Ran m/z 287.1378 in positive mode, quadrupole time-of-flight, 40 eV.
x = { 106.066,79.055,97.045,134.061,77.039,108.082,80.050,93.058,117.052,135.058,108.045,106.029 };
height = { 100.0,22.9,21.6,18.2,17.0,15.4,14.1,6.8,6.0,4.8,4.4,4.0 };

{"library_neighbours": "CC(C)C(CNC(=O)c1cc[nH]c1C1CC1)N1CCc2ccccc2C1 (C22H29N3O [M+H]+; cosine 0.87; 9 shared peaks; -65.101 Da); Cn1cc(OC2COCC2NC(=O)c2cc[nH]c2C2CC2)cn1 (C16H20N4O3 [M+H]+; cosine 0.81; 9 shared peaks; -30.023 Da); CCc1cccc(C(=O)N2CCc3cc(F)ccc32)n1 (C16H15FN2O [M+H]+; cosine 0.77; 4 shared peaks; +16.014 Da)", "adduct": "[M+H]+", "neutral_mass": "286.1293", "candidate_formulas": "C8H22N4O5S (-2.0 ppm), C9H23N2O6P (+4.0 ppm), C14H17F3N2O (+4.3 ppm), C8H20ClFN6O2 (-5.3 ppm); 30 CHNOPSFCl formulas within 10 ppm", "formula": "C14H17F3N2O", "fragments": "134.061 C8H8NO+; 97.045 C6H6F+; 80.050 C5H6N+", "rdbe": "6", "smiles": "O=C(NCC1(C(F)(F)F)CCC1)c1[nH]ccc1C1CC1"}
